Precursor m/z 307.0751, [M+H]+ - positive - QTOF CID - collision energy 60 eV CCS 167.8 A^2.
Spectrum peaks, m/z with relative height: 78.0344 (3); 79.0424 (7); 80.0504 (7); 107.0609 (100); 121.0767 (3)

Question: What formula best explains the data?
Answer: C14H14N2O4S
Question: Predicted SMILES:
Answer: CCN(c1cccnc1)S(=O)(=O)c1ccc2c(c1)OCO2
